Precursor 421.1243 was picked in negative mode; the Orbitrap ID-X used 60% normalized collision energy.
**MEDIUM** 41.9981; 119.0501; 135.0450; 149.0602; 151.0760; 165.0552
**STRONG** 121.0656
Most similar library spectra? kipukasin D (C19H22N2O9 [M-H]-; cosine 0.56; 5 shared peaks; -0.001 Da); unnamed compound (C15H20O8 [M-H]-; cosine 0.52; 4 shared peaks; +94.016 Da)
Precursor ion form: [M-H]-
Predicted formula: C19H22N2O9
Peak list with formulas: 151.0760 C9H11O2-; 135.0450 C8H7O2-; 121.0656 C8H9O-; 119.0501 C8H7O-; 41.9981 CNO-
Predicted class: Pyrimidine nucleosides
Predicted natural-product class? Carbohydrates > Nucleosides > Pyrimidine nucleos(t)ides
What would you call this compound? kipukasin E
What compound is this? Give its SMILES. COc1cc(C)c(C(=O)OC2C(O)C(CO)OC2n2ccc(=O)[nH]c2=O)c(OC)c1
Where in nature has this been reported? Aspergillus versicolor
